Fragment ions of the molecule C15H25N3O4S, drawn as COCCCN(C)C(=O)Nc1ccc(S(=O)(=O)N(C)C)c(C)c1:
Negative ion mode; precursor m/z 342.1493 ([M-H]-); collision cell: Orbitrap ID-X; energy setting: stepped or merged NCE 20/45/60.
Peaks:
Major: 213.070 [C9H13N2O2S-]	342.149 [C15H24N3O4S-]. Moderate: 105.058 [C7H7N-]	106.066 [C7H8N-]	121.053	132.045 [C8H6NO-]	169.020 [C7H7NO2S-]	234.137 [C13H18N2O2-]	310.123 [C14H20N3O3S-]. Minor: 41.998 [CNO-]	91.042	163.027.
